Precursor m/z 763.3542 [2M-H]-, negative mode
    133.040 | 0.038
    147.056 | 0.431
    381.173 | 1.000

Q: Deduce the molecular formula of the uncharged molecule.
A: C21H23FN4O2
Q: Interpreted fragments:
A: 147.056 C8H7N2O-; 133.040 C7H5N2O-
Q: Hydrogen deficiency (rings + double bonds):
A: 12
Q: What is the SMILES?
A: c1(F)ccc(NC2CCN(CC(=O)N3CC(=O)Nc4ccccc43)CC2)cc1
Q: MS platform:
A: Bruker timsTOF Pro 2
Q: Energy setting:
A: 60 eV
Q: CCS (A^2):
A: 255.2
